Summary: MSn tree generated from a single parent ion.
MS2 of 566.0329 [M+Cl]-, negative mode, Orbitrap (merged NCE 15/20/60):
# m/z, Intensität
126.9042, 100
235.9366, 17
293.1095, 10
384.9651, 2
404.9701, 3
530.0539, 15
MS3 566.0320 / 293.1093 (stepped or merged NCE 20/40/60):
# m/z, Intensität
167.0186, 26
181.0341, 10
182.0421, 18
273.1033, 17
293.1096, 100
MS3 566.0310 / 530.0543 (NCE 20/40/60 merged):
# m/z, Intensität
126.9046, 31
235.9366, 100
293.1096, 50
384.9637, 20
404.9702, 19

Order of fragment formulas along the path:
C21H21ClF3IN3O2-, minus ClH gives C21H20F3IN3O2-
- Predicted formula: C21H21F3IN3O2
- Output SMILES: O=C(c1ccc(F)c(F)c1Nc1ccc(I)cc1F)N1CC(O)(C2CCCCN2)C1
- Assigned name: Cobimetinib
